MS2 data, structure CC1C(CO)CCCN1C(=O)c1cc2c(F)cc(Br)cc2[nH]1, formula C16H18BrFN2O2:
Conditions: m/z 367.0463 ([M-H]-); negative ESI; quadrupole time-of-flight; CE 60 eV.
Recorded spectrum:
strong (>30%): 78.919 [Br-] 211.952 [C8H4BrFN-]
medium (5-30%): 132.025 [C8H3FN-] 210.943 [C8H3BrFN-] 321.005 [C14H11BrFN2O-]
weak (<5%): 367.050 [C16H17BrFN2O2-]
